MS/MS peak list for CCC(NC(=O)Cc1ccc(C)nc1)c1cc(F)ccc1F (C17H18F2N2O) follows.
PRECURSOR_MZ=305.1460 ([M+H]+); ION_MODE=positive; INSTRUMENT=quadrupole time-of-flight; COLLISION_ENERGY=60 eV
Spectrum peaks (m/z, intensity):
strong (>30%): 106.066 107.073
medium (5-30%): 77.038 79.054 92.050 127.036 134.061
weak (<5%): 80.049
